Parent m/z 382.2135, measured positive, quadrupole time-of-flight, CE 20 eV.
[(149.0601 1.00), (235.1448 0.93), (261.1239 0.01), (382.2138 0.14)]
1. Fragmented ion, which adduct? [M+H]+
2. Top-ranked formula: C22H27N3O3
3. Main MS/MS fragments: 235.1448 C13H19N2O2+, 149.0601 C9H9O2+
4. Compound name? 4-(3-methoxy-4-methylbenzoyl)-N-(2-phenylethyl)piperazine-1-carboxamide
5. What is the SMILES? COc1cc(C(=O)N2CCN(C(=O)NCCc3ccccc3)CC2)ccc1C
